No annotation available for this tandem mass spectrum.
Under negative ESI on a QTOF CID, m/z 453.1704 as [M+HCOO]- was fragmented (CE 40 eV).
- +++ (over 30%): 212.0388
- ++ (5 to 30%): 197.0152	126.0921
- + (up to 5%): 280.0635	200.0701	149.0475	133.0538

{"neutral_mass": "408.1719", "precursor_ion": "C21H29N2O7S-", "fragments": "212.0388 C9H10NO3S-, 197.0152 C8H7NO3S-, 126.0921 C7H12NO-", "formula": "C20H28N2O5S", "rdbe": "8", "groups": "amide, sulfone, benzene ring", "smiles": "C1CCCCC1C(=O)NC(C)CC(=O)N1CCOc2ccc(S(C)(=O)=O)cc21"}
